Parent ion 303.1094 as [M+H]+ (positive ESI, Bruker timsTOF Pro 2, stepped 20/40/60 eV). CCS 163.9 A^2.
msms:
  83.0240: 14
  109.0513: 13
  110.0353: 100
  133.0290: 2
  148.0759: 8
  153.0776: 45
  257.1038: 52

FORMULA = C14H14N4O4
FRAGMENTS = 257.1038 C13H13N4O2+; 153.0776 C6H9N4O+; 110.0353 C4H4N3O+
NEUTRAL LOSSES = CH2O2 (formic acid (or H2O + CO)) to 257.1038
RDBE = 10
SMILES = Cn1ncc(C(=O)N2CCOc3ccccc3C2C(=O)O)n1
